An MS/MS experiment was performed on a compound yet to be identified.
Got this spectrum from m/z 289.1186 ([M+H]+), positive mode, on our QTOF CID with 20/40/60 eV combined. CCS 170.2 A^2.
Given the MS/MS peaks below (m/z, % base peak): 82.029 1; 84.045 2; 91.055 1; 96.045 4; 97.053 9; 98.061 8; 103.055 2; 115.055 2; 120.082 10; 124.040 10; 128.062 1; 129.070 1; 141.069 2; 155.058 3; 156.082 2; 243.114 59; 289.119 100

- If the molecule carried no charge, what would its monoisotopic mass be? 288.1110
- Precursor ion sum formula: C15H17N2O4+
- List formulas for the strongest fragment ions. 243.114 C14H15N2O2+; 124.040 C6H6NO2+; 120.082 C8H10N+; 98.061 C5H8NO+; 97.053 C5H7NO+
- Deduce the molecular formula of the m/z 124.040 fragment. C6H6NO2+
- Which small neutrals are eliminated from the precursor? CH2O2 (formic acid (or H2O + CO)) to 243.114
- Characteristic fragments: 120.082 = phenylalanine immonium
- What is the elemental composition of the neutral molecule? C15H16N2O4
- DBE: 9
- Functional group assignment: carboxylic acid, amide, benzene ring
- Structure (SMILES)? Cc1nc(C)c(C(=O)NC(Cc2ccccc2)C(=O)O)o1
